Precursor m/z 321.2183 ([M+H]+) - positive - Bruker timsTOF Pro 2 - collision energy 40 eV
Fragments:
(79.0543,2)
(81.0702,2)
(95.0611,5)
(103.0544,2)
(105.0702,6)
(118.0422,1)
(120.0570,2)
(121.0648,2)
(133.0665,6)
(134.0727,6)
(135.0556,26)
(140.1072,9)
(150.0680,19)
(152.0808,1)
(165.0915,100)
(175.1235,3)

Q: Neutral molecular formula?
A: C18H28N2O3
Q: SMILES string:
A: COc1ccc(C(C)NC(=O)C2CCN(C)C(C)C2)cc1OC
